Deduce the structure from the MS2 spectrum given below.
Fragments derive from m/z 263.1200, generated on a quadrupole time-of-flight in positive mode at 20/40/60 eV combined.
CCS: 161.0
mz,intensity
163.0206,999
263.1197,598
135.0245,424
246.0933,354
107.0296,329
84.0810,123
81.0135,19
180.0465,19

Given [M+H]+, one obtains M = 263.1200 - 1.0073 = 262.1127 Da.
Exam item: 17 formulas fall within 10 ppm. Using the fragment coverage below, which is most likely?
C7H15FN8S +1.1 ppm, 81%
C14H15FN2O2 +3.7 ppm, 100%
C9H16ClFN6 +7.0 ppm, 85%
Most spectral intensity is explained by C14H15FN2O2; it sits at +3.7 ppm with RDBE 8.
Diagnostic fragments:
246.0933 C14H13FNO2+, loss of ammonia (H3N)
163.0206 C9H4FO2+, loss of C5H12N2
135.0245 C8H4FO+, loss of C6H12N2O
107.0296 C7H4F+, loss of C7H12N2O2
84.0810 C5H10N+, loss of C9H6FNO2
Annotated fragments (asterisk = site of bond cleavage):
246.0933 *CCCC(*)CNC(=O)c1ccc(F)c2occc12
163.0206 *C(=O)c1ccc(F)c2occc12
135.0245 *c1ccc(F)c2occc12
84.0810 *CC1CCCN1
Here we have 7-fluoro-N-[(pyrrolidin-2-yl)methyl]-1-benzofuran-4-carboxamide, C14H15FN2O2, whose SMILES is O=C(NCC1CCCN1)c1ccc(F)c2occc12.
